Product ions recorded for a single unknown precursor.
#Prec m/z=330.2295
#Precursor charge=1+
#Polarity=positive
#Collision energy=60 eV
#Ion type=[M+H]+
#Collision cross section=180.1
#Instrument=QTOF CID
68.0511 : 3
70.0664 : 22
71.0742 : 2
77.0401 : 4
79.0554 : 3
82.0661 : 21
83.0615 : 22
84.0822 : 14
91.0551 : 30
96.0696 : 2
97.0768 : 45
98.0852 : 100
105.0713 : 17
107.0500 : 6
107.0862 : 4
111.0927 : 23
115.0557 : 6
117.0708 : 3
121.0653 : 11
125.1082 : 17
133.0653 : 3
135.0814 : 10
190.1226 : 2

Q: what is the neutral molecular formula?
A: C18H27N5O
Q: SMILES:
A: Cc1ccccc1OCCN1CCN(Cc2nnc(C)n2C)CC1
Q: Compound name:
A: 1-[(4,5-dimethyl-4H-1,2,4-triazol-3-yl)methyl]-4-[2-(2-methylphenoxy)ethyl]piperazine
